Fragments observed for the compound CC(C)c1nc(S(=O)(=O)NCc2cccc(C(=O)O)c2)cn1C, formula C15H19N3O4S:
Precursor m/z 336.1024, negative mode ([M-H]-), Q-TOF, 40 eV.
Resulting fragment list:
Mass	Abund	ion
63.9641	7	O2S-
64.9715	4	HO2S-
107.0615	11	C6H7N2-
108.0688	7
122.0721	25
123.0559	100
123.0922	7	C7H11N2-
131.0611	8
139.0875	27
170.0280	44	C7H8NO2S-
171.0241	56
172.0310	42	C6H8N2O2S-
184.0874	28
185.0947	14
186.0350	28
202.0660	30
226.1344	6
228.1504	14
276.0814	95	C13H14N3O2S-
277.0888	39
Collision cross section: 171.9
